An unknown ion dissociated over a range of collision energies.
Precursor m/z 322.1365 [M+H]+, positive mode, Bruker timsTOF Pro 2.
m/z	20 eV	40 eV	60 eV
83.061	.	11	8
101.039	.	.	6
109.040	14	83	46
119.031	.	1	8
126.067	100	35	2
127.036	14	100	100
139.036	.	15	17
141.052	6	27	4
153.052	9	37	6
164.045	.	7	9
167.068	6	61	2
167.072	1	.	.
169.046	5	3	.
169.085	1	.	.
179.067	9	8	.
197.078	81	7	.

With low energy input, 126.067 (C5H8N3O+) is the prominent product ion; with high energy input, 127.036 (C7H5F2+) is.
Peak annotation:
197.078 C11H11F2O+; 167.068 C10H9F2+; 153.052 C9H7F2+; 141.052 C8H7F2+; 139.036 C8H5F2+; 127.036 C7H5F2+; 126.067 C5H8N3O+; 109.040 C5H5N2O+
What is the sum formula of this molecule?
C16H17F2N3O2
Canonical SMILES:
Cn1cc(C(=O)NC2(c3ccc(F)cc3F)CCOCC2)cn1
Identity:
N-[4-(2,4-difluorophenyl)oxan-4-yl]-1-methyl-1H-pyrazole-4-carboxamide
